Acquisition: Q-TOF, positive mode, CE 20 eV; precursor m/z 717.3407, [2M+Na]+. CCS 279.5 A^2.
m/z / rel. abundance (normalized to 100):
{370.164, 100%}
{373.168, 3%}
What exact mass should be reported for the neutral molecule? 347.1746. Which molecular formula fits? C20H21N5O. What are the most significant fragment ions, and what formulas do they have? 370.164 C20H21N5NaO+.
